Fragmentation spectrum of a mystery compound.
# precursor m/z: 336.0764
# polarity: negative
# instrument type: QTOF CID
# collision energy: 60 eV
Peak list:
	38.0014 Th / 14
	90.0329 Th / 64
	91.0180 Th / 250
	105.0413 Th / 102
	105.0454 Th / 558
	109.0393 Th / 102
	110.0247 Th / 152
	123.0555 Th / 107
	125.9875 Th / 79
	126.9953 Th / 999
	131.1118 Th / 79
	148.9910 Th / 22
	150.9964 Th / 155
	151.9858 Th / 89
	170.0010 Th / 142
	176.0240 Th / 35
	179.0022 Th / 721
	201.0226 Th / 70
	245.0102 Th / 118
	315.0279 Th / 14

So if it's [M-H]-, the molecule itself is 336.0764 + 1.0073 = 337.0837 Da.
There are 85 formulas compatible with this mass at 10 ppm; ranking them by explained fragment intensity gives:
C11H17F2N5OS2 -1.7 ppm, 98%
C15H16ClN3O4 +2.2 ppm, 97%
C14H16N3O5P +2.7 ppm, 97%
C13H12FN5O5 +4.2 ppm, 95%
C12H13FN7O2P -4.6 ppm, 95%
Both C15H16ClN3O4 and C11H17F2N5OS2 annotate the same product ions, yet the formula is C15H16ClN3O4 (+2.2 ppm, RDBE 9).
Interpreting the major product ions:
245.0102 C12H6ClN2O2-, loss of C3H9NO2
170.0010 C7H5ClNO2-, loss of C8H10N2O2
150.9964 C8H4ClO-, loss of C7H11N3O3
126.9953 C6H4ClO-, loss of C9H11N3O3
123.0555 C6H7N2O-, loss of C9H8ClNO3
105.0454 C6H5N2-, loss of C9H10ClNO4
91.0180 C6H3O-, loss of C9H12ClN3O3
Proposed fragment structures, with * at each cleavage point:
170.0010 *N(*)C(=O)c1ccc(Cl)cc1O
126.9953 *c1ccc(Cl)cc1O
91.0180 *c1ccc(*)c(O)c1
Everything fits 5-chloro-2-[(2R,4S)-4-methoxy-2-(3-methyl-1,2,4-oxadiazol-5-yl)pyrrolidine-1-carbonyl]phenol, C15H16ClN3O4, SMILES COC1CC(c2nc(C)no2)N(C(=O)c2ccc(Cl)cc2O)C1.
